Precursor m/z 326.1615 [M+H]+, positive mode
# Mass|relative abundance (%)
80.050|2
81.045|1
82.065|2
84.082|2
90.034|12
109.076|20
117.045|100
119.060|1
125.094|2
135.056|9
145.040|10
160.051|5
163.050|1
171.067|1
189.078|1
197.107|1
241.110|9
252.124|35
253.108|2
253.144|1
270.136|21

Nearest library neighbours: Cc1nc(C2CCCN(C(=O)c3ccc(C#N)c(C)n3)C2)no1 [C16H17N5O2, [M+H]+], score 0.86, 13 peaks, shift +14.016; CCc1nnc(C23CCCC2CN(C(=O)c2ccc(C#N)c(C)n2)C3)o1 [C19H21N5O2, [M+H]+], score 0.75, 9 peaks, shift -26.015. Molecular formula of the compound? C17H19N5O2. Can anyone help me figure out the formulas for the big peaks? 270.136 C14H16N5O+; 252.124 C14H14N5+; 241.110 C13H13N4O+; 145.040 C8H5N2O+; 135.056 C7H7N2O+; 117.045 C7H5N2+; 109.076 C6H9N2+; 90.034 C6H4N+. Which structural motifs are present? amide, nitrile, pyridine, piperidine. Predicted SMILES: CCc1nc(C2CCCN(C(=O)c3ccc(C#N)c(C)n3)C2)no1. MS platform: Bruker timsTOF Pro 2. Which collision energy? 40 eV. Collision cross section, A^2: 178.3.
